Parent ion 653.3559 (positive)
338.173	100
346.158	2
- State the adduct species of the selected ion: [2M+Na]+
- Deduce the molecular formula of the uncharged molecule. C19H25NO3
- Structure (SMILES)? O=C(O)C1CCC(C(=O)N2CCC(Cc3ccccc3)C2)CC1
- Instrument: Bruker timsTOF Pro 2
- Which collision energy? 40 eV
- Collision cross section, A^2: 263.8
